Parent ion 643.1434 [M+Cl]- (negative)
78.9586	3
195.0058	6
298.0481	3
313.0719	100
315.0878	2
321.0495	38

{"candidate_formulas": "C28H32O15 (-0.2 ppm), C26H25F5N8O2S (-0.2 ppm), C18H39Cl2N10O3PS2 (-3.7 ppm), C24H28N6O13 (+4.2 ppm), C24H27F3N10O2S2 (+4.6 ppm); 467 CHNOPSFCl formulas within 5 ppm", "formula": "C28H32O15", "fragments": "313.0719 C17H13O6-; 298.0481 C16H10O6-", "np_class": "Shikimates and Phenylpropanoids / Isoflavonoids / Isoflavones", "name": "Kakkalide", "smiles": "COc1ccc(-c2coc3cc(OC4OC(COC5OCC(O)C(O)C5O)C(O)C(O)C4O)c(OC)c(O)c3c2=O)cc1", "instrument": "Orbitrap ID-X", "collision_energy": "NCE 30%"}
